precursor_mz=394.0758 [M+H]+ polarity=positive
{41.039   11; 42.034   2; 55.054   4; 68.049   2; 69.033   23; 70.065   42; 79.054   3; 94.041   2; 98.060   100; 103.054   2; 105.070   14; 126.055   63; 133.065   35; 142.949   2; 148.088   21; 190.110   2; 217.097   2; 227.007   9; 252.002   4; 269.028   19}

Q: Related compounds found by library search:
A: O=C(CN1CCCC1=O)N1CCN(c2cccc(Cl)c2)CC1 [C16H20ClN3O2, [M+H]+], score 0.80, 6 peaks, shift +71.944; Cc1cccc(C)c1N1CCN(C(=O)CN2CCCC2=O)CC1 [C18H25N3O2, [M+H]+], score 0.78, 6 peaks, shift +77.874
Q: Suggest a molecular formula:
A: C17H20BrN3O3
Q: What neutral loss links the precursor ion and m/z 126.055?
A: C11H13BrN2O
Q: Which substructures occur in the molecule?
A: lactam; benzene ring; aryl bromide
Q: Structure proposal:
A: CC(C)C(Oc1ccc(Br)cc1)c1noc(CN2CCCC2=O)n1
Q: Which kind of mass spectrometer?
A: Orbitrap ID-X, MSn scans merged into one pseudo-MS2
Q: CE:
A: NCE 15/20/40/60 merged
